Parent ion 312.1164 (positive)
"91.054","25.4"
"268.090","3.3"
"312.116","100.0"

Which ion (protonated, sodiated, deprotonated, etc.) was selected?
[M+H]+
Monoisotopic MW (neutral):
311.1092
Formula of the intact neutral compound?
C17H17N3OS
Which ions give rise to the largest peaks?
268.090 C15H14N3S+, 91.054 C7H7+
Telltale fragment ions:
91.054 = benzyl/tropylium
IHD?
11
Structure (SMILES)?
c1cccc(CSc2nnc(-c3ccccc3)n2CCO)c1
Instrument:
Orbitrap ID-X
Collision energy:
20% (normalized)
